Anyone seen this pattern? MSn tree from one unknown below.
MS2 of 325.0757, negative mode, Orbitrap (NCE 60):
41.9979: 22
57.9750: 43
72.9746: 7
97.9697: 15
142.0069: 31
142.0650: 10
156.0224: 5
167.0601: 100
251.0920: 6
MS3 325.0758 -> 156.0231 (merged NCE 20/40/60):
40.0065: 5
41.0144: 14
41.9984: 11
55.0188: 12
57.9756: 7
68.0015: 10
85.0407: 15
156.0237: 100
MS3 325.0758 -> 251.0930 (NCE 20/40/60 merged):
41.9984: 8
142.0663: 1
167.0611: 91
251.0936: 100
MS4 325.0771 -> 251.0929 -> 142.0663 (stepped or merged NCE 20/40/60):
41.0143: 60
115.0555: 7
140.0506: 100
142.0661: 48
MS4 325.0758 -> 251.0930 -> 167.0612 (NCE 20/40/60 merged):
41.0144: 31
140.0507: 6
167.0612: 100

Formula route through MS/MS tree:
C16H13N4O2S- -(C11H7NO)-> C5H6N3OS-
Which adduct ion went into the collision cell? [M-H]-. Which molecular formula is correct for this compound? C16H14N4O2S. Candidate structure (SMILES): Cc1n[nH]c(SCC(=O)Nc2ccc3ccccc3c2)nc1=O.
